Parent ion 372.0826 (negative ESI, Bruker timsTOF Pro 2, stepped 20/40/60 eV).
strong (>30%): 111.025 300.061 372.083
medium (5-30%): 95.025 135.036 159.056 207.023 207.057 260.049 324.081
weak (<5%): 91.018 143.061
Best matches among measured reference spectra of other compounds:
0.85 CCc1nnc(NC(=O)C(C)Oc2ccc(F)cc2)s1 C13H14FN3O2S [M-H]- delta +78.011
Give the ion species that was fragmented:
[M-H]-
Monoisotopic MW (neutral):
373.0896
Formulas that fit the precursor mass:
C11H16N7O6P (-0.2 ppm), C18H16FN3O3S (+0.6 ppm), C12H16ClN7O5 (-0.7 ppm), C16H21FNO4PS (-3.8 ppm); 126 CHNOPSFCl formulas within 10 ppm
Formula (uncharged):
C18H16FN3O3S
Which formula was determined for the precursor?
C18H15FN3O3S-
Assigned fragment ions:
324.081 C17H14N3O2S-; 300.061 C15H11FN3OS-; 111.025 C6H4FO-
Single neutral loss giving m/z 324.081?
CHFO
Predicted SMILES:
COc1ccc(-c2nsc(NC(=O)C(C)Oc3ccccc3F)n2)cc1
